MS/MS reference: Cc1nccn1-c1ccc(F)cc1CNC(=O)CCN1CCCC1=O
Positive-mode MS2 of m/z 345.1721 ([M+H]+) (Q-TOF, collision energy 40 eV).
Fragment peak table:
LARGE, over 30%: 98.0604, 260.1198 | MEDIUM, 5 to 30%: 70.0653, 140.0710, 148.0561, 206.1091, 345.1729 | SMALL, up to 5%: 189.0817
CCS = 172.1
